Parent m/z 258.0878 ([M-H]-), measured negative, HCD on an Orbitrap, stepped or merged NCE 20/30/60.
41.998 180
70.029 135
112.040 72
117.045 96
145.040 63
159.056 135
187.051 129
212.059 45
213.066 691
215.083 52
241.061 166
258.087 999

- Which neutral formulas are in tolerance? C11H15F2N3S (-1.5 ppm), C13H13N3O3 (-2.4 ppm), C13H16ClF2N (+4.4 ppm); 8 CHNOPSFCl formulas within 5 ppm
- State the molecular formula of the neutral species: C13H13N3O3
- Losses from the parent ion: H3N (ammonia) to 241.061; CH3NO (formamide (or NH3 + CO)) to 213.066
- Diagnostic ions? 41.998 = cyanate
- What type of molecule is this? Isoindolines
- Structure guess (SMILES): Nc1cccc2c1CN(C1CCC(=O)NC1=O)C2=O
- Name: Lenalidomide
